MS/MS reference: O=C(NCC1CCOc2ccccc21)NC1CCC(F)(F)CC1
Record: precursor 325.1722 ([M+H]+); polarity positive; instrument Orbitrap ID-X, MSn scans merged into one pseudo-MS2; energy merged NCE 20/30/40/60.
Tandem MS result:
65.039 17
91.054 72
95.049 11
107.049 38
119.086 18
132.057 13
147.081 100
164.107 33
